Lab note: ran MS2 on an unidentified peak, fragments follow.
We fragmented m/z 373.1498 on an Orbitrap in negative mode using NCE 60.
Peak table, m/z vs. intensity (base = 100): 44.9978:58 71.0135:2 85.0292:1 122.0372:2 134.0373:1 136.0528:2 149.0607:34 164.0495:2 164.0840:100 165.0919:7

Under [M+HCOO]-, neutral M equals 373.1498 - 44.9982 = 328.1516 Da.
With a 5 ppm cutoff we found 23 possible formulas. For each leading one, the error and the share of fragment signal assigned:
C16H24O7 -1.8 ppm, 99%
C13H16N10O +2.3 ppm, 99%
C13H24N6S2 +3.7 ppm, 100%
C17H28O2S2 -4.5 ppm, 99%
Equal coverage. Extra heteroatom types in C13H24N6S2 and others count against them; C16H24O7 stands (-1.8 ppm, RDBE 5).
Sub-formulas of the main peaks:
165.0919 C10H13O2-, loss of C7H12O7
164.0840 C10H12O2-, loss of C7H13O7
149.0607 C9H9O2-, loss of C8H16O7
44.9978 CHO2-, loss of C16H24O7
Everything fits Zataroside B, C16H24O7, SMILES Cc1cc(O)c(C(C)C)cc1OC1OC(CO)C(O)C(O)C1O.
NP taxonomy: Terpenoids > Monoterpenoids
